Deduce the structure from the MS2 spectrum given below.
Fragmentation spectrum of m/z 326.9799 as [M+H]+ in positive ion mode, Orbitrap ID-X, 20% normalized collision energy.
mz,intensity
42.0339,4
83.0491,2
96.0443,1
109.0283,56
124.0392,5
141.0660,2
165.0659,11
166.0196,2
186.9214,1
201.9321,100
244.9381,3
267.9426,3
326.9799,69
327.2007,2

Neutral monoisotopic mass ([M+H]+): 326.9799 - 1.0073 = 325.9726 Da
Elemental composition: C12H11BrN2O2S, +0.5 ppm, RDBE 8.
With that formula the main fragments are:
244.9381 C7H6BrN2OS+, loss of C5H6O
201.9321 C6H5BrNS+, loss of C6H7NO2
165.0659 C8H9N2O2+, loss of C4H3BrS
124.0392 C6H6NO2+, loss of C6H6BrNS
109.0283 C6H5O2+, loss of C6H7BrN2S
42.0339 C2H4N+, loss of C10H8BrNO2S
The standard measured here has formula C12H11BrN2O2S and structure CC(=NNC(=O)c1ccoc1C)c1ccc(Br)s1.
